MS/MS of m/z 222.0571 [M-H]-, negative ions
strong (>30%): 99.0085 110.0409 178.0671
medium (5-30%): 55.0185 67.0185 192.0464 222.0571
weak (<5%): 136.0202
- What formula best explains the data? C11H10FNO3
- Write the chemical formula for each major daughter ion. 192.0464 C10H7FNO2-, 178.0671 C10H9FNO-, 110.0409 C6H5FN-, 99.0085 C4H3O3-, 67.0185 C4H3O-
- What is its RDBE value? 7
- Structure, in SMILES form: C1C(=O)N(c2cccc(F)c2)CC1C(=O)O
- Instrument: Orbitrap ID-X
- Energy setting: NCE 30%
